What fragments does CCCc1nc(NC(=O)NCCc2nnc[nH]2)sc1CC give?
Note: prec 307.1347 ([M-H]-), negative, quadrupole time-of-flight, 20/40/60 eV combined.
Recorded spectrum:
137.0466 <100> [C5H5N4O-]  111.0672 <32> [C4H7N4-]  82.0405 <13> [C3H4N3-]  81.0336 <7>
CCS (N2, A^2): 190.4
